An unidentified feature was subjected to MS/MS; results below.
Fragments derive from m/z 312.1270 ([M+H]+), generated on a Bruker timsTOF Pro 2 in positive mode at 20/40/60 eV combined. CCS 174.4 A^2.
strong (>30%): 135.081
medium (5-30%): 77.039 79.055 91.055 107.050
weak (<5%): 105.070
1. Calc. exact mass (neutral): 311.1191
2. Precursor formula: C15H22NO4S+
3. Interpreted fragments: 135.081 C9H11O+, 107.050 C7H7O+, 91.055 C7H7+, 79.055 C6H7+, 77.039 C6H5+
4. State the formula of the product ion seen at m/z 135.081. C9H11O+
5. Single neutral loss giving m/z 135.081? C6H11NO3S
6. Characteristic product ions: 91.055 = benzyl/tropylium; 77.039 = phenyl
7. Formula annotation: C15H21NO4S
8. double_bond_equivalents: 6
9. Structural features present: amide, benzene ring
10. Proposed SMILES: CCOc1cccc(CNC(=O)C2CCCCS2(=O)=O)c1
